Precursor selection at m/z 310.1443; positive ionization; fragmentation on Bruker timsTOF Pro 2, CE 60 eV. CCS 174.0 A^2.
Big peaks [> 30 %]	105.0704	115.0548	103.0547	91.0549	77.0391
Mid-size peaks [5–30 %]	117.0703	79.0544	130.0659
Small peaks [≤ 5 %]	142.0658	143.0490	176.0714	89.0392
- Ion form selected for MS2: [M+H]+
- Monoisotopic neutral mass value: 309.1365
- Elemental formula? C19H19NO3
- Can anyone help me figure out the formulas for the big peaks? 115.0548 C9H7+; 105.0704 C8H9+; 103.0547 C8H7+
- SMILES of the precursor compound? CC(C(=O)N1CCc2c(cccc2C(=O)O)C1)c1ccccc1
- What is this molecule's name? 2-[(2R)-2-phenylpropanoyl]-1,2,3,4-tetrahydroisoquinoline-5-carboxylic acid
